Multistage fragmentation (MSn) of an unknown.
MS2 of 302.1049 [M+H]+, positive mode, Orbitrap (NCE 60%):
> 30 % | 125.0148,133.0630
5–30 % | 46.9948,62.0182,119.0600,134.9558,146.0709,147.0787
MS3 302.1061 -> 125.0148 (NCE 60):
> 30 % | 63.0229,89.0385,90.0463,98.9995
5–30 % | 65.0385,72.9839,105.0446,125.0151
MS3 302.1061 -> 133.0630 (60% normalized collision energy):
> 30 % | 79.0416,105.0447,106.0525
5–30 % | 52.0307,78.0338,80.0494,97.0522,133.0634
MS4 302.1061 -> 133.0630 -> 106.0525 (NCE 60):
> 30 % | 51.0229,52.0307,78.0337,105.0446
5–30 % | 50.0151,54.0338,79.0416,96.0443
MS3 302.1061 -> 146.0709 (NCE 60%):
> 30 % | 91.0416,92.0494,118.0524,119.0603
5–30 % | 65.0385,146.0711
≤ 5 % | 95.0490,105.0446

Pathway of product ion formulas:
C16H17ClN3O+ -(C9H11N3O)-> C7H6Cl+
C16H17ClN3O+ -(C9H10ClO)-> C7H7N3+ -(CHN)-> C6H6N2+
C16H17ClN3O+ -(C8H9ClO)-> C8H8N3+
{"formula": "C16H16ClN3O", "smiles": "OCCNc1nc2ccccc2n1Cc1cccc(Cl)c1"}
